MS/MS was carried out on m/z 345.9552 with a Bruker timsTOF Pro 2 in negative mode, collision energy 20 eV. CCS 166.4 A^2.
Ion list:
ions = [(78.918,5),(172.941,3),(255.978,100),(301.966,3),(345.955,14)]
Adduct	[M-H]-
Formula	C12H11BrFNO3S
Name	3-(2-bromo-5-fluorobenzamido)thiolane-3-carboxylic acid
Smiles	O=C(NC1(C(=O)O)CCSC1)c1cc(F)ccc1Br
